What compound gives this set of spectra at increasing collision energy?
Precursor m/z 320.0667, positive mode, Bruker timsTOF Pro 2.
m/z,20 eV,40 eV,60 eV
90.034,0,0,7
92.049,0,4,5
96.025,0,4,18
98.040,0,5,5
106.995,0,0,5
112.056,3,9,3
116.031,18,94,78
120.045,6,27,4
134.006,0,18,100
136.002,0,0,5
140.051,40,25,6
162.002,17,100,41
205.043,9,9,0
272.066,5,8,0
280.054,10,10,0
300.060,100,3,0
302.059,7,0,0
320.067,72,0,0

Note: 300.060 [C15H11FN3OS+] is the top peak at low CE, replaced by 134.006 [C7H4NS+] once the energy is high.
1. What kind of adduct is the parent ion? [M+H]+
2. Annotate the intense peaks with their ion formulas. 300.060 C15H11FN3OS+, 162.002 C8H4NOS+, 134.006 C7H4NS+, 116.031 C5H4F2N+, 96.025 C5H3FN+
3. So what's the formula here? C15H11F2N3OS
4. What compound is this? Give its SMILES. CC(NC(=O)c1ccc2ncsc2c1)c1c(F)cncc1F
